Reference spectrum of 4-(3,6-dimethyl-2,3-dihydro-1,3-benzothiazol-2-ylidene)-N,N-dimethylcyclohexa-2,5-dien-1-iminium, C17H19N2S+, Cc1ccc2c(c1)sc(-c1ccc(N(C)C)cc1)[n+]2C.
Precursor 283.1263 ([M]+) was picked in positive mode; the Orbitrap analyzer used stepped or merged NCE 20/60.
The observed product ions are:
239.076	26	C15H13NS+
252.072	49	C15H12N2S+
253.079	70	C15H13N2S+
267.095	905	C16H15N2S+
268.103	578	C16H16N2S+
283.127	999	C17H19N2S+
